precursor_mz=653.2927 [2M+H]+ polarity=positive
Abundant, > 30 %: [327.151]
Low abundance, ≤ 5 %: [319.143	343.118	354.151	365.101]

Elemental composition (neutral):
C19H19FN2O2
MS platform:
Bruker timsTOF Pro 2
Energy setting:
20 eV
Collision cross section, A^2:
247.8
